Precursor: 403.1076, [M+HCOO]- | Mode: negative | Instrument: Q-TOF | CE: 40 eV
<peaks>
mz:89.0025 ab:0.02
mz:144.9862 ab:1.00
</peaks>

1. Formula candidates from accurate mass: C14H22ClF3N2OS (+0.1 ppm), C16H20ClFN2O4 (-0.5 ppm), C13H26O7S2 (-7.3 ppm), C14H17ClF2N6O (-7.4 ppm); 105 CHNOPSFCl formulas within 10 ppm
2. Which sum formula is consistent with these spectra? C16H20ClFN2O4
3. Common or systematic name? 1-[2-(4-chloro-3-fluorophenoxy)acetyl]-2-(methoxymethyl)-N-methylpyrrolidine-2-carboxamide
4. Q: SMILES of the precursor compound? CNC(=O)C1(COC)CCCN1C(=O)COc1ccc(Cl)c(F)c1
